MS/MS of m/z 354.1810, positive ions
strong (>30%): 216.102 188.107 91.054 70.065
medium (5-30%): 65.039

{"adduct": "[M+H]+", "formula": "C20H23N3O3", "precursor_ion": "C20H24N3O3+", "fragments": "188.107 C12H14NO+; 91.054 C7H7+; 70.065 C4H8N+", "smiles": "COc1ccc(N(C)C(=O)C2CCCN2C(=O)Cc2ccccc2)cn1", "instrument": "Orbitrap ID-X, MSn scans merged into one pseudo-MS2", "collision_energy": "NCE 15/20/40/60 merged"}
